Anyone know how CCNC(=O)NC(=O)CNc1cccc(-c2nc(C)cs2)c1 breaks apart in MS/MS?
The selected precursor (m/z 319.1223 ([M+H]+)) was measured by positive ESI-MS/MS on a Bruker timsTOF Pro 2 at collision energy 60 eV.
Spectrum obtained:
mz,intensity
70.995,10
72.003,11
73.011,12
104.050,11
118.066,12
131.061,35
162.038,12
163.046,17
174.038,38
175.046,31
176.053,20
186.038,8
187.046,28
188.043,8
202.057,25
203.065,100
Ion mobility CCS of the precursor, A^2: 168.2
